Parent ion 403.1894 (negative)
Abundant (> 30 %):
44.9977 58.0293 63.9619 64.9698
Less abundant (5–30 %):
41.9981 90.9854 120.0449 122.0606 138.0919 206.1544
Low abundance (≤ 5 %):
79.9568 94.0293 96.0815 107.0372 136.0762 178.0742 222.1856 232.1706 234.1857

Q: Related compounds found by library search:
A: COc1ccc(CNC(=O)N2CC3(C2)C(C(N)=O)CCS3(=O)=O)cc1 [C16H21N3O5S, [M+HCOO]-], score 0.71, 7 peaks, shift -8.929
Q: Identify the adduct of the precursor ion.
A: [M+HCOO]-
Q: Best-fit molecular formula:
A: C17H30N2O4S
Q: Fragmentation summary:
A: 138.0919 C8H12NO-; 122.0606 C7H8NO-; 120.0449 C7H6NO-; 90.9854 C2H3O2S-; 64.9698 HO2S-; 63.9619 O2S-; 58.0293 C2H4NO-; 41.9981 CNO-
Q: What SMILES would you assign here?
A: CC(C)(CC(C)(C)C)NC(=O)C1CCS(=O)(=O)C12CN(C(C)=O)C2
Q: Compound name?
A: 2-acetyl-5,5-dioxo-N-(2,4,4-trimethylpentan-2-yl)-5lambda6-thia-2-azaspiro[3.4]octane-8-carboxamide
Q: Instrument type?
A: Orbitrap ID-X
Q: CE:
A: 60% (normalized)
